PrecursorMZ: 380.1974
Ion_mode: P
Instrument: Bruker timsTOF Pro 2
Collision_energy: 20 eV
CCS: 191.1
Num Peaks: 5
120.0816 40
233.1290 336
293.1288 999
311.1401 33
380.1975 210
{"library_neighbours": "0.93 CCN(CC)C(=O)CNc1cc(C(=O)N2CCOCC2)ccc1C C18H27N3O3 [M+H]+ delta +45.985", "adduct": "[M+H]+", "neutral_mass": "379.1896", "formula": "C22H25N3O3", "precursor_ion": "C22H26N3O3+", "smiles": "Cc1ccc(C(=O)N2CCOCC2)cc1NCC(=O)N1CCc2ccccc21"}
